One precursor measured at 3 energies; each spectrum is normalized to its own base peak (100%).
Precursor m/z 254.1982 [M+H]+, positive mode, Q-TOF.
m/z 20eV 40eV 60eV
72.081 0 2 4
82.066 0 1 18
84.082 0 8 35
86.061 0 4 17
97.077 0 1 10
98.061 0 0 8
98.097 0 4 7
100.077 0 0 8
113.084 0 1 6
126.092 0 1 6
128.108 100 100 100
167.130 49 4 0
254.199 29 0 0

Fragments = 167.130 C8H15N4+; 128.108 C7H14NO+; 86.061 C4H8NO+; 84.082 C5H10N+; 82.066 C5H8N+
Formula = C12H23N5O
Smiles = CC(CN1CCOCC1)N(C)Cc1cn(C)nn1
Name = methyl[(1-methyl-1H-1,2,3-triazol-4-yl)methyl][1-(morpholin-4-yl)propan-2-yl]amine
